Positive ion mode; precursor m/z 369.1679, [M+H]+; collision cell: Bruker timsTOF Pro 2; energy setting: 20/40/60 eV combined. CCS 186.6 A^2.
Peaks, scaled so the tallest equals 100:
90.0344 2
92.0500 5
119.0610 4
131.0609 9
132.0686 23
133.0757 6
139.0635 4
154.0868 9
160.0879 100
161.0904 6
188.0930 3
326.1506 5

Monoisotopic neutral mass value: 368.1597
Parent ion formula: C18H21N6O3+
Determine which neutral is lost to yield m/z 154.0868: C10H9N5O
MolecularFormula: C18H20N6O3
RDBE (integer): 12
Putative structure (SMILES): n1(-c2cccc(NCC(=O)Nc3cc(OC)ccc3OC)c2)nnnc1C
State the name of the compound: N-(2,5-dimethoxyphenyl)-2-{[3-(5-methyl-1H-1,2,3,4-tetrazol-1-yl)phenyl]amino}acetamide
